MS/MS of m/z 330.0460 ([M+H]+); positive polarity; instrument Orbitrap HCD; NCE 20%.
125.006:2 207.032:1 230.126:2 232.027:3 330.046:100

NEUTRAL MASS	329.0390
FORMULA	C16H12ClN3OS
SMILES	Cc1ccsc1C(=O)Nc1cnc(-c2ccc(Cl)cc2)nc1
NAME	N-[2-(4-chlorophenyl)pyrimidin-5-yl]-3-methylthiophene-2-carboxamide
